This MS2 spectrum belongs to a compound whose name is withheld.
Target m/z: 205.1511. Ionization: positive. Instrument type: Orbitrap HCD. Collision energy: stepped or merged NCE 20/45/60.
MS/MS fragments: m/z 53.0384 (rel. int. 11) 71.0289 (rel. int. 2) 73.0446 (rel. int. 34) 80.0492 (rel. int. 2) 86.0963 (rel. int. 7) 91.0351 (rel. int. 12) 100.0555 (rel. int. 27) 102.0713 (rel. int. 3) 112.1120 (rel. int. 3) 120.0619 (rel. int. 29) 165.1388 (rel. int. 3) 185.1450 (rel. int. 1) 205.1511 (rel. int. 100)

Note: [M+H]+ assumed; M = 205.1511 - 1.0073 = 204.1438 Da.
No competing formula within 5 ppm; C10H18F2N2 fits at +0.1 ppm with RDBE 2.
Assign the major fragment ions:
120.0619 C5H8F2N+, loss of piperidine (C5H11N)
100.0555 C5H7FN+, loss of C5H12FN
91.0351 C4H5F2+, loss of C6H14N2
73.0446 C4H6F+, loss of C6H13FN2
53.0384 C4H5+, loss of C6H14F2N2
For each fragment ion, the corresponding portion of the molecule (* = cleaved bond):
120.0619 *C1CCNCC1(F)F
Thus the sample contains 3',3'-Difluoro-1,4'-bipiperidine (C10H18F2N2), drawn as FC1(F)CNCCC1N1CCCCC1.
